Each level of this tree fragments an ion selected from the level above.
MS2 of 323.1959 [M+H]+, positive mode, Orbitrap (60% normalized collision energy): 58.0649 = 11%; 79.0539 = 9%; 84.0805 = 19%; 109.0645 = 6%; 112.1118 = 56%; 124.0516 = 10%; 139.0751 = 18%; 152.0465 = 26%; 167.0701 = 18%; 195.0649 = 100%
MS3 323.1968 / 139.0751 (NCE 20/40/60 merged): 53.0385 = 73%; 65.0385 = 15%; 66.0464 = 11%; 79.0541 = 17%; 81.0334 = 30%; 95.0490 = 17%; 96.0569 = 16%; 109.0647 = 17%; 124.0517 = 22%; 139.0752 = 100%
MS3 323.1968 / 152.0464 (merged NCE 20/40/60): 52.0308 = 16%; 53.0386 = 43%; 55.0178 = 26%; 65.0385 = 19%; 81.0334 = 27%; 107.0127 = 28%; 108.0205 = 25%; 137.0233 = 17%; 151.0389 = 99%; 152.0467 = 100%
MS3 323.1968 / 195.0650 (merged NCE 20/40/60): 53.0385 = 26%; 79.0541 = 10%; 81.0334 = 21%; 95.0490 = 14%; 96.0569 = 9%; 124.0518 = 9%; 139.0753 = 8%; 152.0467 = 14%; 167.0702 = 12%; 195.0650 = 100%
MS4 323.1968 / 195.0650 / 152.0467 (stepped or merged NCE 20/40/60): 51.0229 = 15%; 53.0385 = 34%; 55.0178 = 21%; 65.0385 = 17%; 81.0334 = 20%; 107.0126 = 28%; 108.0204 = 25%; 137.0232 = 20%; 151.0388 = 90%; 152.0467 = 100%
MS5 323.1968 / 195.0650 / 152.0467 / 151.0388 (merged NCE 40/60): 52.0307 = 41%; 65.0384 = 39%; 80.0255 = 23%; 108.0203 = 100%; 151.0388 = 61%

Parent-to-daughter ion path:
C17H27N2O4+, minus C9H16N2O2 gives C8H11O2+
C17H27N2O4+, minus C9H19N2O gives C8H8O3+
C17H27N2O4+, minus C7H16N2 gives C10H11O4+, minus C2H3O gives C8H8O3+, minus H gives C8H7O3+
Q: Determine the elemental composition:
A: C17H26N2O4
Q: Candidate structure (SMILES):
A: CCN1CCCC1CNC(=O)c1cc(OC)c(OC)c(OC)c1
